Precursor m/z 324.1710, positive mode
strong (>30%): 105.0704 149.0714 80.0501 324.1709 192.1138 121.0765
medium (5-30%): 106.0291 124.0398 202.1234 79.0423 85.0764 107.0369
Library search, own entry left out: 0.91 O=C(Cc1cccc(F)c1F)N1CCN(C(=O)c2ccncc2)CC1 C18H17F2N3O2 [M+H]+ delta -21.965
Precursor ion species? [M+H]+
What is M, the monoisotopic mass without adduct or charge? 323.1634
Formula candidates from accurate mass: C19H21N3O2 (+1.1 ppm), C14H21F4N3O (+5.1 ppm), C15H27ClFNO3 (-8.1 ppm); 29 CHNOPSFCl formulas within 10 ppm
Based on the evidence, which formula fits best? C19H21N3O2
Rings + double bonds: 11
Elucidated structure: Cc1ccccc1CC(=O)N1CCN(C(=O)c2ccncc2)CC1
Which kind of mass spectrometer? Bruker timsTOF Pro 2
Collision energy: 40 eV
CCS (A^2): 176.7
